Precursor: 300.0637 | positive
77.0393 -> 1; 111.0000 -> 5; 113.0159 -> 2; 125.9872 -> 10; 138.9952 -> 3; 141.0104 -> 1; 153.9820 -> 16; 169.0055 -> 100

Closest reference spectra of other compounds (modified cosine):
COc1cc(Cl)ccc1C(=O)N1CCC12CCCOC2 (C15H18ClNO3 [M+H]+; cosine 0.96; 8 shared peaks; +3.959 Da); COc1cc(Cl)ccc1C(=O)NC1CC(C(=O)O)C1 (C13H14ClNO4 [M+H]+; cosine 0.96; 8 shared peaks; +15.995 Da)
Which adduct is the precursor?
[M+H]+
Formula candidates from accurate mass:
C13H14ClNO5 (+1.2 ppm), C11H13N3O5S (-3.9 ppm), C11H10F5NO3 (-5.6 ppm), C11H11ClFN5O2 (-7.0 ppm); 53 CHNOPSFCl formulas within 10 ppm
State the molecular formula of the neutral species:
C13H14ClNO5
Molecular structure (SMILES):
c1(Cl)cccc(OC)c1C(=O)N1CCOC(C(=O)O)C1
Common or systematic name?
4-(2-chloro-6-methoxybenzoyl)morpholine-2-carboxylic acid
Instrument:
Bruker timsTOF Pro 2
Collision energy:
40 eV
Collision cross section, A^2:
157.3
